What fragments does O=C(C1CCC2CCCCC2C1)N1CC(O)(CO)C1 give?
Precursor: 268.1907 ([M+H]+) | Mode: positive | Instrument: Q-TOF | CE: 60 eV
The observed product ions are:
67.054 52
77.040 21
79.054 53
81.070 94
91.054 16
93.069 26
95.086 100
105.070 11
CCS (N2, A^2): 168.2
